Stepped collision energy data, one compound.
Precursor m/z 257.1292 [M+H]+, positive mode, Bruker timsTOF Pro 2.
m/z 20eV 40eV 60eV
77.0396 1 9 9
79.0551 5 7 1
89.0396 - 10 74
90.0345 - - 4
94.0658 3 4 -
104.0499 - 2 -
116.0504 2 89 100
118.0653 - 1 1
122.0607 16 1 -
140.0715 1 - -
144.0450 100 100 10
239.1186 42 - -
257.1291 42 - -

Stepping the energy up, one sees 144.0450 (C9H6NO+) lose its lead to 116.0504 (C8H6N+).
- MS2 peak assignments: 239.1186 C15H15N2O+, 144.0450 C9H6NO+, 122.0607 C7H8NO+, 116.0504 C8H6N+
- State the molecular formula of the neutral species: C15H16N2O2
- Canonical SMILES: C12(CC1)CN(C(=O)c1cc3ccccn3c1)CC2O
